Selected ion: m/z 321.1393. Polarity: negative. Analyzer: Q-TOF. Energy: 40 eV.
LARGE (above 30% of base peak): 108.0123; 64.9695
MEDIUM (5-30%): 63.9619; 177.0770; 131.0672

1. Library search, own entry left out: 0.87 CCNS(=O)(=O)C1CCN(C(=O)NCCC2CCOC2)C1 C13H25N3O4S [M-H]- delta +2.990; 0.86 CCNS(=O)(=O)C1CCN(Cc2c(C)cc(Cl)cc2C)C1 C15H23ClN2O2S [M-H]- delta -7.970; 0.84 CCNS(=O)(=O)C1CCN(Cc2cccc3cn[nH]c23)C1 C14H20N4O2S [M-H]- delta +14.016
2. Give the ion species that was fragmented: [M-H]-
3. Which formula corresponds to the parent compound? C15H22N4O2S
4. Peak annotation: 108.0123 C2H6NO2S-; 64.9695 HO2S-; 63.9619 O2S-
5. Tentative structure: CCNS(=O)(=O)C1CCN(Cc2cnc3c(C)cccn23)C1
